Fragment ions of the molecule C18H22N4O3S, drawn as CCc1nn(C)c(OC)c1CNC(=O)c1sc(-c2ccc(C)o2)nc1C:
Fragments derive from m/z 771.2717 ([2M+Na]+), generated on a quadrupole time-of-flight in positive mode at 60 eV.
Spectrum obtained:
153.1021	999	C8H13N2O+
153.1075	332
153.1237	140
CCS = 262.7
